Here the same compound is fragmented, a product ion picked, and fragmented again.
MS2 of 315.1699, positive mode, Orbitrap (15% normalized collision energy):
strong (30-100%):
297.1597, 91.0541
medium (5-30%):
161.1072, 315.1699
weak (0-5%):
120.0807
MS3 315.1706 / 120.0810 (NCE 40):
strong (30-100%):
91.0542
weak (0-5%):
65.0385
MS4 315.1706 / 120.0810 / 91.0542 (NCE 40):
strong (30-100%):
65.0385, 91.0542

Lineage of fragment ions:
C18H23N2O3+, minus C10H13NO3 gives C8H10N+, minus CH3N gives C7H7+
1. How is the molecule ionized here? [M+H]+
2. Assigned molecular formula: C18H22N2O3
3. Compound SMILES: N#CCCN(Cc1ccccc1)C(=O)C1CCCCC1C(=O)O
